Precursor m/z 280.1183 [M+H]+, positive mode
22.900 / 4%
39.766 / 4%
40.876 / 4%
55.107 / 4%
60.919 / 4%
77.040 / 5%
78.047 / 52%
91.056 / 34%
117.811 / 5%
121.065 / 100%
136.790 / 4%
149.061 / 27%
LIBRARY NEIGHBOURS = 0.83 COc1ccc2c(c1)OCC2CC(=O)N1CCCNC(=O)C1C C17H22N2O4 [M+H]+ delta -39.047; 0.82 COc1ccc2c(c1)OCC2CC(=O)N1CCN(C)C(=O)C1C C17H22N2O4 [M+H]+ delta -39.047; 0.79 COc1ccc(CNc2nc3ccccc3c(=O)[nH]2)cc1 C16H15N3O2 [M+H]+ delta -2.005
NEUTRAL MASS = 279.1107
FORMULA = C14H17NO5
PRECURSOR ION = C14H18NO5+
SMILES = COc1ccc(C(=O)N2CCOCC2C(=O)O)c(C)c1
INSTRUMENT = Bruker timsTOF Pro 2
COLLISION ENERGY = 60 eV
CCS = 229.6
